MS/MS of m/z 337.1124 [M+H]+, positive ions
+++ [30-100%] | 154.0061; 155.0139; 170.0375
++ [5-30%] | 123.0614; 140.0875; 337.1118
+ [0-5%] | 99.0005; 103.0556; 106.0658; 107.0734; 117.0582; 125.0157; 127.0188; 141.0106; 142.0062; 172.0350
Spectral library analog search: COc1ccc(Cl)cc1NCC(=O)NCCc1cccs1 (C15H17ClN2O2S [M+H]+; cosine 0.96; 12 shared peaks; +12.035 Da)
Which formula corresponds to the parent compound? C17H18ClFN2O2
Major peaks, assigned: 140.0875 C8H11FN+; 123.0614 C8H8F+; 107.0734 C7H9N+
Rings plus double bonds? 9
Please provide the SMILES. COc1ccc(Cl)cc1NCC(=O)NCCc1ccc(F)cc1
Instrument: Bruker timsTOF Pro 2
Energy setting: 20/40/60 eV combined
CCS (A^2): 247.7
